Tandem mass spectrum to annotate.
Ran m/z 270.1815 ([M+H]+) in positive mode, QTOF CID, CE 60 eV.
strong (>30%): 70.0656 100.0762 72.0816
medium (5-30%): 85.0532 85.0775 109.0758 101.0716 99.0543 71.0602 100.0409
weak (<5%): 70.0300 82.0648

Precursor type [M+H]+; M(neutral) = 270.1815 - 1.0073 = 269.1742 Da.
Even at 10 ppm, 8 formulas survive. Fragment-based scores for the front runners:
C13H23N3O3 +1.0 ppm, 98%
C7H24N7O2P +4.9 ppm, 91%
C11H20FN7 -8.2 ppm, 92%
With C13H23N3O3, the peak at m/z 85.0532 becomes C4H7NO+; with C11H20FN7 it stays unassigned.
The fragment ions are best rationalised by C13H23N3O3 (delta +1.0 ppm, RDBE 4).
Assign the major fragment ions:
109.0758 C6H9N2+, loss of C7H15NO3
101.0716 C4H9N2O+, loss of C9H15NO2
100.0762 C5H10NO+, loss of C8H14N2O2; methylene-morpholinium
85.0775 C4H9N2+, loss of C9H15NO3
85.0532 C4H7NO+, loss of C9H17N2O2
72.0816 C4H10N+, loss of C9H14N2O3
70.0656 C4H8N+, loss of C9H16N2O3
Interpreted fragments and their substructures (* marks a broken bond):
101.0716 *N1CCN(*)C(=O)C1
100.0762 *C1CN(C)CCO1
The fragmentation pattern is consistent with C1C(=O)N(C(C)C)CCN1C(=O)C1CN(C)CCO1, formula C13H23N3O3.
